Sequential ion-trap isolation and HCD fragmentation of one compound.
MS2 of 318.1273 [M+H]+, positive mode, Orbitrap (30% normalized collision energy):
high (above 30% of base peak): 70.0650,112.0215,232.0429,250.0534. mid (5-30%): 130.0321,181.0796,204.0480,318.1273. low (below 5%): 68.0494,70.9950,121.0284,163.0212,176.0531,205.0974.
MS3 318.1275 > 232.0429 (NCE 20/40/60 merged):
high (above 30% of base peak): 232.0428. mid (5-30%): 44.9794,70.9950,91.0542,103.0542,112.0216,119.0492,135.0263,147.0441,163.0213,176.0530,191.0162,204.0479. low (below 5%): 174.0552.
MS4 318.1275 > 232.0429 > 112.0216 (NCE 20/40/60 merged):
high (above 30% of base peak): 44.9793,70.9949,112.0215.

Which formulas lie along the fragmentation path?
C16H20N3O2S+ -(C4H10N2)-> C12H10NO2S+ -(C7H4O2)-> C5H6NS+
- what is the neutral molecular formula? C16H19N3O2S
- Elucidated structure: Cc1nc(COc2cccc(C(=O)NC3CCNC3)c2)cs1
